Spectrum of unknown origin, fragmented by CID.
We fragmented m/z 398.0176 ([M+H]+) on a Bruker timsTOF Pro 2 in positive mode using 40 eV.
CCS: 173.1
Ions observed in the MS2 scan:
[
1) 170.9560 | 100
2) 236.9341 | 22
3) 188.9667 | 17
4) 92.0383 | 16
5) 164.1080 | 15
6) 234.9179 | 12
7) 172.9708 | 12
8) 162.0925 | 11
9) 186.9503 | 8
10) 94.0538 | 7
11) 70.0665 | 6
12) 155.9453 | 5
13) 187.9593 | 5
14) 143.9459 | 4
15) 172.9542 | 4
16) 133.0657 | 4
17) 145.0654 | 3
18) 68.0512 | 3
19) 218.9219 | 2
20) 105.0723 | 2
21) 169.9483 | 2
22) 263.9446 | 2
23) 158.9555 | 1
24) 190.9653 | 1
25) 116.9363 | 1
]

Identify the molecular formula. C15H16BrN3O3S
Which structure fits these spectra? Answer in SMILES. Nc1ncc(Br)cc1S(=O)(=O)N1CCC(Oc2ccccc2)C1
